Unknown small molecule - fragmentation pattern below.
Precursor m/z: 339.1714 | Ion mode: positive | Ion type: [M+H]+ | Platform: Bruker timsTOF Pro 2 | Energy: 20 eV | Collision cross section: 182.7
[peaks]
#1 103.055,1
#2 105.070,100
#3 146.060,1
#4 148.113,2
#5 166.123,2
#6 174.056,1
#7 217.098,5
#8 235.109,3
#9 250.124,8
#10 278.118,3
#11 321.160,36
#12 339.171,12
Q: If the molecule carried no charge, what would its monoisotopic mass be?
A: 338.1630
Q: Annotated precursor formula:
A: C20H23N2O3+
Q: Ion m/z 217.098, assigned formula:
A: C12H13N2O2+
Q: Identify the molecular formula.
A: C20H22N2O3
Q: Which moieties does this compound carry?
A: amide; lactam; alcohol; benzene ring
Q: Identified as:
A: N-(2-hydroxyethyl)-N-[(4-methylphenyl)methyl]-2-(2-oxo-2,3-dihydro-1H-indol-3-yl)acetamide
Q: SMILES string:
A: Cc1ccc(CN(CCO)C(=O)CC2C(=O)Nc3ccccc32)cc1
